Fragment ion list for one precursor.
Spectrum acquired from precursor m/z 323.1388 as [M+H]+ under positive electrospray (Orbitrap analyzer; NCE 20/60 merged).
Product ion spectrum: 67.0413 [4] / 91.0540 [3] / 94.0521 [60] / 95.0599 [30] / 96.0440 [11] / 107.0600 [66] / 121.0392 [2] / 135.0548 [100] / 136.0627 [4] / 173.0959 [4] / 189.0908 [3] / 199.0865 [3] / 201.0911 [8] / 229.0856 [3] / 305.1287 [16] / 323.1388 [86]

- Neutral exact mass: 322.1317
- Precursor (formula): C19H19N2O3+
- Identify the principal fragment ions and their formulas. 305.1287 C19H17N2O2+, 201.0911 C13H13O2+, 173.0959 C12H13O+, 136.0627 C7H8N2O+, 135.0548 C7H7N2O+, 107.0600 C6H7N2+, 95.0599 C5H7N2+, 94.0521 C5H6N2+
- Composition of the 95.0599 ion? C5H7N2+
- Detected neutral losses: H2O (water) to 305.1287
- What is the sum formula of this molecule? C19H18N2O3
- Double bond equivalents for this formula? 12
- Groups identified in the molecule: amide; benzene ring; pyridine; furan
- Please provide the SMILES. O=C(COc1ccc2oc3c(c2c1)CCCC3)Nc1ccccn1
